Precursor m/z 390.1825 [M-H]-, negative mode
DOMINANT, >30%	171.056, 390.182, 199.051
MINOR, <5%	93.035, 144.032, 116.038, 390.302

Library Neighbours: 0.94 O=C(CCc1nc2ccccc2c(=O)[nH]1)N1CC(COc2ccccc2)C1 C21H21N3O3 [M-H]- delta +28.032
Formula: C23H25N3O3
Precursor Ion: C23H24N3O3-
Groups: amide; benzene ring; piperidine; pyrimidine
Smiles: O=C(CCc1nc2ccccc2c(=O)[nH]1)N1CCC(COc2ccccc2)CC1
Instrument: Bruker timsTOF Pro 2
Collision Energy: stepped 20/40/60 eV
Ccs: 195.3
